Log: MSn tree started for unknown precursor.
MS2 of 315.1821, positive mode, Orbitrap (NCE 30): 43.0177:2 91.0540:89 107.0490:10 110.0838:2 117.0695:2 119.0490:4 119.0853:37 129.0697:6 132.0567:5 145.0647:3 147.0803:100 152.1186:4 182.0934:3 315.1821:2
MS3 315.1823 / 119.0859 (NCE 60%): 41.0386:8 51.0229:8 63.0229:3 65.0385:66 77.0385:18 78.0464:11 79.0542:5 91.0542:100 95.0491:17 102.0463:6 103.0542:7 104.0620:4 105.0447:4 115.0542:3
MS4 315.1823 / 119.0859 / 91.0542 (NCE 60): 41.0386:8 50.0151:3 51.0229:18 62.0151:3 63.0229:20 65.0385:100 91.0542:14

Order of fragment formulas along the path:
C17H23N4O2+, minus C8H12N4O2 gives C9H11+, minus C2H4 gives C7H7+
ADDUCT: [M+H]+
FORMULA: C17H22N4O2
SMILES: c1ccc(OC2CC2)c(Cn2cc(CN3CCOCC3)nn2)c1
